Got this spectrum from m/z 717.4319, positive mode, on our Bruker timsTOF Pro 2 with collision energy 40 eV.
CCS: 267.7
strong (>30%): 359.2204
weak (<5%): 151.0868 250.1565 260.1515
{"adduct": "[2M+H]+", "formula": "C18H26N6O2", "smiles": "COC1CC(c2nnc3n2CCC3)N(C(=O)c2cc(C(C)C)n(C)n2)C1"}
